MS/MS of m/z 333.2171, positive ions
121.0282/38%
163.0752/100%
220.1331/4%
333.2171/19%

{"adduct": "[M+H]+", "neutral_mass": "332.2100", "formula": "C19H28N2O3", "fragments": "220.1331 C13H18NO2+; 163.0752 C10H11O2+; 121.0282 C7H5O2+", "rdbe": "7", "smiles": "c1cc(C(=O)N2CCCN(C3CCOC3)CC2)ccc1OC(C)C", "instrument": "Orbitrap ID-X", "collision_energy": "NCE 30"}
